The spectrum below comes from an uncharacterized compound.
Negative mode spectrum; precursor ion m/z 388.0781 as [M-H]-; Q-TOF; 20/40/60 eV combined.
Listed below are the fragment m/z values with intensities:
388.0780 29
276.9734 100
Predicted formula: C17H20BrN5O. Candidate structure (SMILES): O=C(NCc1nc(-c2ccc(Br)cc2)n[nH]1)N1CC(CC2CC2)C1. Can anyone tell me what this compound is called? N-{[3-(4-bromophenyl)-1H-1,2,4-triazol-5-yl]methyl}-3-(cyclopropylmethyl)azetidine-1-carboxamide.
